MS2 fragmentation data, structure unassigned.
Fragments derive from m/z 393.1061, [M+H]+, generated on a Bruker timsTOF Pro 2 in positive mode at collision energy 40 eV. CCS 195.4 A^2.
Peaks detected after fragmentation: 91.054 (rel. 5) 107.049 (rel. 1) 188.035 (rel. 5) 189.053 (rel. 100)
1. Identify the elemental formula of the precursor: C19H16F3N2O4+
2. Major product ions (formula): 189.053 C9H8F3O+; 91.054 C7H7+
3. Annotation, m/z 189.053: C9H8F3O+
4. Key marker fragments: 91.054 = benzyl/tropylium
5. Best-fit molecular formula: C19H15F3N2O4
6. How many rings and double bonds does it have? 12
7. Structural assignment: c1cc(C(=O)NCc2cccc(OCC(F)(F)F)c2)cc2c1C(=O)N(C)C2=O
